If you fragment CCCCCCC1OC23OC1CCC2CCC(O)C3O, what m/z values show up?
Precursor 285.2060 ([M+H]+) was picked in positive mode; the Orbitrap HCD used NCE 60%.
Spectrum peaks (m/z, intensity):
strong (>30%): 121.1010 [C9H13+] 119.0854 [C9H11+] 105.0697 [C8H9+] 93.0697 [C7H9+] 57.0334 [C3H5O+]
medium (5-30%): 133.1012 [C10H13+] 111.0803 [C7H11O+] 107.0853 [C8H11+] 95.0853 [C7H11+] 91.0540 [C7H7+] 81.0697 [C6H9+] 79.0540 [C6H7+] 69.0697 [C5H9+] 67.0540 [C5H7+] 55.0541 [C4H7+] 43.0178 [C2H3O+]
